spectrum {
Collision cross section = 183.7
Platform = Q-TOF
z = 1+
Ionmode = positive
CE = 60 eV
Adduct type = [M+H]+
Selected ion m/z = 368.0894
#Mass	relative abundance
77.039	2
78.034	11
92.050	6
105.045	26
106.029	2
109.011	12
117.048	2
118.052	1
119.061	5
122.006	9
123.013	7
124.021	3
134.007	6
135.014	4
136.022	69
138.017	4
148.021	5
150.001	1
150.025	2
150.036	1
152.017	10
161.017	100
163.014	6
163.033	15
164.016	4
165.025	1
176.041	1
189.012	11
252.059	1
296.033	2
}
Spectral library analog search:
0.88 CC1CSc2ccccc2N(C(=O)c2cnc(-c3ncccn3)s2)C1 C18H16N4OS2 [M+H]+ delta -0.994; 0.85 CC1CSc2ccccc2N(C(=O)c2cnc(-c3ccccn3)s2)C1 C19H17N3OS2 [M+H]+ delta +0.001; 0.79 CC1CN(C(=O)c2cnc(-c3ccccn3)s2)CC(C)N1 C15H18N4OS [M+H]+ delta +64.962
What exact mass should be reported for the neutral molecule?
367.0813
Formula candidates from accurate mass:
C19H17N3OS2 (+2.2 ppm), C15H17ClF3NO4 (+6.3 ppm), C16H19ClN3O3P (-8.5 ppm); 135 CHNOPSFCl formulas within 10 ppm
Identify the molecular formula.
C19H17N3OS2
Functional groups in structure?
amide, thioether, benzene ring, pyridine, thiazole
Chemical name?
2-methyl-5-[2-(pyridin-2-yl)-1,3-thiazole-5-carbonyl]-2,3,4,5-tetrahydro-1,5-benzothiazepine
Proposed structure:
CC1CCN(C(=O)c2cnc(-c3ccccn3)s2)c2ccccc2S1
